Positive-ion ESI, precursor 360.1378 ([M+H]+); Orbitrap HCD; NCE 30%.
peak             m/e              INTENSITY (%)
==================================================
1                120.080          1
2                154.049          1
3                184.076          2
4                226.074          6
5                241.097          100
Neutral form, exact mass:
359.1304
What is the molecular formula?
C18H21N3O3S
Loss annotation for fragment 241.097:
C4H9NOS
Can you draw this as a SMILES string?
COc1cccnc1C(=O)Nc1cccc(CN=S2(=O)CCCC2)c1
